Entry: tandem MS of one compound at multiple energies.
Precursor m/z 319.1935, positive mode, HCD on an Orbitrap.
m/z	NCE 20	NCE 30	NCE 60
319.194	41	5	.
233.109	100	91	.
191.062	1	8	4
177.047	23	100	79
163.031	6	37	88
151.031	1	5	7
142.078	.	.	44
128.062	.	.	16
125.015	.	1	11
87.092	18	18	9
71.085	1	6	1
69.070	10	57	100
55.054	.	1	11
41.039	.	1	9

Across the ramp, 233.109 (C15H18Cl+) is the base peak at the low end and 69.070 (C5H9+) at the high end.
1. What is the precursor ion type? [M+H]+
2. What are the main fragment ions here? 233.109 C15H18Cl+, 177.047 C11H10Cl+, 163.031 C10H8Cl+, 142.078 C11H10+, 128.062 C10H8+, 125.015 C7H6Cl+, 87.092 C4H11N2+, 69.070 C5H9+
3. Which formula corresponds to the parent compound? C19H27ClN2
4. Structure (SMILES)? CC1(C)CCC(CN2CCNCC2)=C(c2ccc(Cl)cc2)C1
